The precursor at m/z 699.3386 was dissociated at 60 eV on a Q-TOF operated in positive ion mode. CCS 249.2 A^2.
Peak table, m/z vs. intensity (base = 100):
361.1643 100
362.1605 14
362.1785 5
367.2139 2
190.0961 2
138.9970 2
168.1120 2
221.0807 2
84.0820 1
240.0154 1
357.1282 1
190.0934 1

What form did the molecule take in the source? [2M+Na]+. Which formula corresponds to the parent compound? C19H22N4O2. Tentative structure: Cc1nc(C2CCCN(C(=O)Cc3cn(C)c4ccccc34)C2)no1.
